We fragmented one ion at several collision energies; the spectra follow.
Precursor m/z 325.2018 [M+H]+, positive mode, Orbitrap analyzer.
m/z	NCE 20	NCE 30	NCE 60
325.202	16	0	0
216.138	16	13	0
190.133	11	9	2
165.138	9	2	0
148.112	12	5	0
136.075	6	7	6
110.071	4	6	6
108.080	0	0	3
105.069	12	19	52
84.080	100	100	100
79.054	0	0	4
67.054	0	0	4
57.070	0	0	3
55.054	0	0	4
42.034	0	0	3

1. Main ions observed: 216.138 C14H18NO+, 148.112 C10H14N+, 105.069 C8H9+, 84.080 C5H10N+
2. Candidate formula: C19H24N4O
3. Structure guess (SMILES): C(=CC)c1cn(C2CN(C(=O)C(C)c3ccccc3)CC2C)nn1
4. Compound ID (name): (2R)-1-[(3RS,4RS)-3-methyl-4-[4-(prop-1-en-1-yl)-1H-1,2,3-triazol-1-yl]pyrrolidin-1-yl]-2-phenylpropan-1-one
